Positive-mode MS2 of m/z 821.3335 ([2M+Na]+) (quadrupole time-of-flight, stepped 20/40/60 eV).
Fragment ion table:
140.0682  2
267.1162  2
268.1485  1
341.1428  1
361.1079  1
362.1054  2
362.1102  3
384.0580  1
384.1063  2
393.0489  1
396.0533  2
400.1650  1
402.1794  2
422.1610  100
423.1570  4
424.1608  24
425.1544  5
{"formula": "C22H26ClN3O2", "precursor_ion": "C44H52Cl2N6NaO4+", "name": "6-{[3-(4-chlorophenyl)-1,2-oxazol-5-yl]methyl}-1-(pyrrolidine-1-carbonyl)-6-azaspiro[2.5]octane", "smiles": "O=C(C1CC12CCN(Cc1cc(-c3ccc(Cl)cc3)no1)CC2)N1CCCC1"}
